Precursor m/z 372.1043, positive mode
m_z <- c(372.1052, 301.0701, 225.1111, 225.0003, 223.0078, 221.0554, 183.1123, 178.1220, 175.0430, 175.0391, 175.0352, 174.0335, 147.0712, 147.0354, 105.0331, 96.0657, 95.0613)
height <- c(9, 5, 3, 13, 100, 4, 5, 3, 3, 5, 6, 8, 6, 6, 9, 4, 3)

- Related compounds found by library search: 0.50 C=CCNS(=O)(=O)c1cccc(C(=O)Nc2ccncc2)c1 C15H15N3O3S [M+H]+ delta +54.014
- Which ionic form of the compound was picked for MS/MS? [M+Na]+
- Neutral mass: 349.1148
- Write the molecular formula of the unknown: C18H20FNO3S
- Parent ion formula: C18H20FNNaO3S+
- Label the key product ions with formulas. 223.0078 C8H7FNNaO2S+; 105.0331 C7H5O+
- What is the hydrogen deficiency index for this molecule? 9
- What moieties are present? amide; benzene ring; aryl fluoride
- Canonical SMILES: CC(C)Oc1ccccc1CS(=O)CC(=O)Nc1cccc(F)c1
- Instrument: Bruker timsTOF Pro 2
- Collision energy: 40 eV
- CCS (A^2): 183.2
